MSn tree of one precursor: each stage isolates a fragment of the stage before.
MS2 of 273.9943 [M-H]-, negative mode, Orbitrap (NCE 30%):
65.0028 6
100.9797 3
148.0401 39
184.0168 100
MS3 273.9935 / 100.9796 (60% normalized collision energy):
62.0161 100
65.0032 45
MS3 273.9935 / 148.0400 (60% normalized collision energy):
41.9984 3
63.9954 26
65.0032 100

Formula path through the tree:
C10H9ClNO4S-, minus C6H7NO3S gives C4H2ClO-
C10H9ClNO4S-, minus C2H3ClO2S gives C8H6NO2-
- Molecular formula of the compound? C10H10ClNO4S
- Structural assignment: O=C(NC1(C(=O)O)CCSC1)c1ccc(Cl)o1
